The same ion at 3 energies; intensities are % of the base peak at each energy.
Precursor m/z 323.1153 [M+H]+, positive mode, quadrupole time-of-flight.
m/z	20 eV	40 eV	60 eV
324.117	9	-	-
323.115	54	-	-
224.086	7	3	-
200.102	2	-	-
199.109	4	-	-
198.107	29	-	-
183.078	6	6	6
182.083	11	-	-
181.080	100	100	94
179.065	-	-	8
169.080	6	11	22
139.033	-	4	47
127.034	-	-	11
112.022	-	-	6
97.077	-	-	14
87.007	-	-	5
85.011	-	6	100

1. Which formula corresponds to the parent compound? C12H17F3N4OS
2. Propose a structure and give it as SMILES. O=C(NCCc1csc(N2CCCC2)n1)NCC(F)(F)F
3. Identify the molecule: 1-{2-[2-(pyrrolidin-1-yl)-1,3-thiazol-4-yl]ethyl}-3-(2,2,2-trifluoroethyl)urea
